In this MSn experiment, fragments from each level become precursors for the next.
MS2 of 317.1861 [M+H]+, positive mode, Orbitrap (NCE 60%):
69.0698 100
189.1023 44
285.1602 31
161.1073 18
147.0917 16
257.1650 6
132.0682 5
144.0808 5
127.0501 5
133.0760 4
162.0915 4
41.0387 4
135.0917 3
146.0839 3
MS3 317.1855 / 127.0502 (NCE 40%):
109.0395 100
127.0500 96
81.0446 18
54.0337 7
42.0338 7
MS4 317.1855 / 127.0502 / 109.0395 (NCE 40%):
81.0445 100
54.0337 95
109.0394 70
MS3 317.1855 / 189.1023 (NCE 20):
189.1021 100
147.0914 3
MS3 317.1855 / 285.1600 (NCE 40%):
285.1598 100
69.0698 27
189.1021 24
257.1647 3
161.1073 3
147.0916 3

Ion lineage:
C18H25N2O3+, minus C7H12O2 gives C11H13N2O+
C18H25N2O3+, minus CH4O gives C17H21N2O2+
Formula	C18H24N2O3
Name	N-[1-(2-METHOXYETHYL)-2-OXO-1,2,3,4-TETRAHYDROQUINOLIN-6-YL]CYCLOPENTANECARBOXAMIDE
Smiles	COCCN1C(=O)CCc2cc(NC(=O)C3CCCC3)ccc21
